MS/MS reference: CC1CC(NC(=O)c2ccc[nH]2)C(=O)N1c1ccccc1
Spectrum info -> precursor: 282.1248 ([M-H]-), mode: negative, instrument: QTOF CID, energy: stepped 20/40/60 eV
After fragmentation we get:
(66.035, 6%) = C4H4N- / (91.031, 13%) = C5H3N2- / (92.051, 56%) = C6H6N- / (109.041, 18%) = C5H5N2O- / (119.061, 11%) = C7H7N2- / (135.056, 17%) = C7H7N2O- / (148.027, 17%) = C7H4N2O2- / (163.052, 4%) = C8H7N2O2- / (189.066, 29%) = C10H9N2O2- / (189.102, 5%) = C11H13N2O-
(238.132, 2%) / (282.124, 100%) = C16H16N3O2-
